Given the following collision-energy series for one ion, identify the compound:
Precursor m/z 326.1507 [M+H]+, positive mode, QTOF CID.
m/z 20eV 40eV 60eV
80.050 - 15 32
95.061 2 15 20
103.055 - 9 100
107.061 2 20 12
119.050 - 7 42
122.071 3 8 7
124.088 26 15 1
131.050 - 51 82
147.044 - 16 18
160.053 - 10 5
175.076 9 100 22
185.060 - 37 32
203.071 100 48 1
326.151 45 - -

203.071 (C12H11O3+) is most intense at low collision energy but is overtaken by 103.055 (C8H7+) at high collision energy.
{"fragments": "203.071 C12H11O3+, 185.060 C12H9O2+, 175.076 C11H11O2+, 160.053 C8H6N3O+, 147.044 C9H7O2+, 131.050 C9H7O+, 124.088 C6H10N3+, 119.050 C8H7O+", "formula": "C18H19N3O3", "smiles": "C1CN(C(=O)C2CC2c2ccc3c(c2)OCCO3)Cc2cn[nH]c21"}
